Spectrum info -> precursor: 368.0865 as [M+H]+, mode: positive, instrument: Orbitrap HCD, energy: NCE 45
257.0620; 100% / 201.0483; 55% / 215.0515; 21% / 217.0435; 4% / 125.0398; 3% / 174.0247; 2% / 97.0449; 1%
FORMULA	C19H14FN3O2S
PRECURSOR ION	C19H15FN3O2S+
GROUPS	benzene ring; thiazole; aryl fluoride
NAME	5-[(4-fluorophenoxy)methyl]-3-[3-(2-methyl-1,3-thiazol-4-yl)phenyl]-1,2,4-oxadiazole
SMILES	Cc1nc(-c2cccc(-c3noc(COc4ccc(F)cc4)n3)c2)cs1
